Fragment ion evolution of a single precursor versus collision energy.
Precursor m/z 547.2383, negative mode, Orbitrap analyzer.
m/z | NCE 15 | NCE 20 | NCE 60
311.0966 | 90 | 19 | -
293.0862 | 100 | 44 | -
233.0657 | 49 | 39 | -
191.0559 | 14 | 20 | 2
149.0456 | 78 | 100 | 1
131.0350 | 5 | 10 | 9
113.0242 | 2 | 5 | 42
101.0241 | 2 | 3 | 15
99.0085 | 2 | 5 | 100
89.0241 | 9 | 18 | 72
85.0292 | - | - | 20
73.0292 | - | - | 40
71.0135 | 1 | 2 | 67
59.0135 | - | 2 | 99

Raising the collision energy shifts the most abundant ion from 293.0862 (C11H17O9-) to 99.0085 (C4H3O3-).
PRECURSOR_TYPE: [M+HCOO]-
What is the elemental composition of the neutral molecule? C24H38O11
Class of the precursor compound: Fatty Acyls / Fatty acyl glycosides
SMILES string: CC1=CC(=O)CC(C)(C)C1C=CC(C)OC1OC(CO)C(O)C(O)C1OC1OCC(O)(CO)C1O
Title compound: Salvionoside B
Common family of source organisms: Fabaceae
